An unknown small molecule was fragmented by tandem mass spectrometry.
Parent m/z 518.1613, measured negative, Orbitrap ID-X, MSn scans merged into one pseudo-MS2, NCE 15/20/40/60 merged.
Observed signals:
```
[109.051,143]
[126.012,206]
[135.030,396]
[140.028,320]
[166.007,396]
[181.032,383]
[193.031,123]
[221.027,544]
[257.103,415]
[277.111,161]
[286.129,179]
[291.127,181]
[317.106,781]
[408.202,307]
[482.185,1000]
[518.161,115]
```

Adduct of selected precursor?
[M+Cl]-
Computed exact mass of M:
483.1940
Which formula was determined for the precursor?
C24H29ClN5O4S-
Characteristic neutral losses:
ClH (hydrogen chloride) to 482.185
What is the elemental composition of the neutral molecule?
C24H29N5O4S
How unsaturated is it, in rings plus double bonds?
13
Present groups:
ester; amide; thioether; benzene ring; piperidine; pyrimidine
Deduced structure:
C1CC(C(=O)NC2CC2)CCN1c1cc(SCC(=O)Nc2ccc(C(=O)OCC)cc2)ncn1
Name:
ETHYL 4-[2-({6-[4-(CYCLOPROPYLCARBAMOYL)PIPERIDIN-1-YL]PYRIMIDIN-4-YL}SULFANYL)ACETAMIDO]BENZOATE
